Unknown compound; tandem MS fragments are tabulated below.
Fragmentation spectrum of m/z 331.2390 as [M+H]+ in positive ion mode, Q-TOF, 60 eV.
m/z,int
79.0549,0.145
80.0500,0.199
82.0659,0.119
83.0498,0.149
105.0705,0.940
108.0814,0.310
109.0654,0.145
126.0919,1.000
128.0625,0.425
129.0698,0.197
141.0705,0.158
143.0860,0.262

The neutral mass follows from [M+H]+ as 331.2390 - 1.0073 = 330.2317 Da.
At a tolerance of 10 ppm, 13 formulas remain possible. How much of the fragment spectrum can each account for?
C17H31FN2O3 -0.4 ppm, 51%
C20H30N2O2 +3.0 ppm, 100%
C13H27FN8O +7.7 ppm, 85%
C15H28F2N6 -8.0 ppm, 58%
C25H30 -9.2 ppm, 53%
Assigned: C20H30N2O2; ppm error +3.0; rings + double bonds 7.
Here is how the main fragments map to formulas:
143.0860 C11H11+, loss of C9H20N2O2
128.0625 C10H8+, loss of C10H23N2O2
126.0919 C7H12NO+, loss of C13H19NO
108.0814 C7H10N+, loss of C13H21NO2
105.0705 C8H9+, loss of C12H22N2O2
Fragments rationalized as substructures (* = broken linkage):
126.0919 *C(=O)CC1CCCNC1
Answer: N-{[4-(2-methylphenyl)oxan-4-yl]methyl}-2-(piperidin-3-yl)acetamide; C20H30N2O2; C1NCCCC1CC(=O)NCC1(c2ccccc2C)CCOCC1
